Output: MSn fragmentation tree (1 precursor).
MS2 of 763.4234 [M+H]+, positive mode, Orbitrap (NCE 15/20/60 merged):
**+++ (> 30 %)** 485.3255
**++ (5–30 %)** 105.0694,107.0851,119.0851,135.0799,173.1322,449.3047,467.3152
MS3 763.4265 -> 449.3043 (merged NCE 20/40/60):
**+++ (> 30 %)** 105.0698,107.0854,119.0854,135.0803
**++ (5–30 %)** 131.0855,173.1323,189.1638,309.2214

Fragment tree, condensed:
C41H63O13+ -(C11H22O10)-> C30H41O3+
1. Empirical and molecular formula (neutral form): C41H62O13
2. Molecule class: Steroids and steroid derivatives
3. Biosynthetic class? Terpenoids > Triterpenoids > Cucurbitane triterpenoids
4. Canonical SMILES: CC(C)C1=CC(=O)C(C)(C2C(O)CC3(C)C4CC=C5C(CCC(OC6OCC(O)C(O)C6OC6OC(C)C(O)C(O)C6O)C5(C)C)C4(C)C(=O)CC23C)O1
5. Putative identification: Picfeltarraenin IA
